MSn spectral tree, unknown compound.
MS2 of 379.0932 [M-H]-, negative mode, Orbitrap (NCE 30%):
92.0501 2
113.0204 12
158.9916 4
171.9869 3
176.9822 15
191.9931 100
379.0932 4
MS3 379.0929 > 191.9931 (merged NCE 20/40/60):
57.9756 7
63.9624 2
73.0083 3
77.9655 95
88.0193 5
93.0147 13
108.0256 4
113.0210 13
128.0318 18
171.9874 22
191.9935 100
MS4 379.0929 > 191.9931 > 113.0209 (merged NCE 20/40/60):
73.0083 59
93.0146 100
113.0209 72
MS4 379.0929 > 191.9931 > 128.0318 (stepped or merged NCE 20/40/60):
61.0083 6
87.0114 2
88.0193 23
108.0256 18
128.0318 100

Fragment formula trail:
C18H17F2N2O3S- -(C12H13NO)-> C6H4F2NO2S- -(HNO2S)-> C6H3F2-
- Formula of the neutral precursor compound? C18H18F2N2O3S
- Molecular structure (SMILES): O=C(Nc1ccccc1)C1CCN(S(=O)(=O)c2cccc(F)c2F)CC1
- Name: 1-(2,3-difluorobenzenesulfonyl)-N-phenylpiperidine-4-carboxamide
